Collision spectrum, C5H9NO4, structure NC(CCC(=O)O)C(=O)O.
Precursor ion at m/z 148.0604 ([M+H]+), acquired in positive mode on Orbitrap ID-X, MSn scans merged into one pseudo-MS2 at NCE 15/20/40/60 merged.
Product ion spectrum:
{148.0601, 20}
{130.0496, 45}
{102.0546, 36}
{85.0282, 2}
{84.0442, 100}
{56.0493, 43}
{41.0385, 7}
